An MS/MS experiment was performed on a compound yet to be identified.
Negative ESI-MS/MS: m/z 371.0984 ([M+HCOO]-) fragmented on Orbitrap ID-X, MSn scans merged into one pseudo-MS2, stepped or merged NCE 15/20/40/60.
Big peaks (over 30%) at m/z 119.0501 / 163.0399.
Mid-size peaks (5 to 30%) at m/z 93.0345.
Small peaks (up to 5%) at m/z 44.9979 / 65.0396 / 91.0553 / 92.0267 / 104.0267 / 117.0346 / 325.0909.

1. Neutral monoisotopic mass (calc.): 326.1002
2. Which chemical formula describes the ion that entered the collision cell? C16H19O10-
3. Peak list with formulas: 163.0399 C9H7O3-, 119.0501 C8H7O-, 117.0346 C8H5O-, 93.0345 C6H5O-
4. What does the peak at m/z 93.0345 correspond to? C6H5O-
5. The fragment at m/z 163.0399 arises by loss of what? C7H12O7
6. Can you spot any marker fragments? 163.0399 = coumarate
7. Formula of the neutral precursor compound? C15H18O8
8. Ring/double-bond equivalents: 7
9. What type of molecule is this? Carbohydrates and carbohydrate conjugates
10. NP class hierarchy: Shikimates and Phenylpropanoids; Phenylpropanoids (C6-C3); Cinnamic acids and derivatives
11. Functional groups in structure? carboxylic acid, alcohol, glycoside, benzene ring
12. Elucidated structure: OCC1OC(Oc2ccc(C=CC(=O)O)cc2)C(O)C(O)C1O
13. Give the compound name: 4-O-beta-D-glucosyl-4-coumaric acid
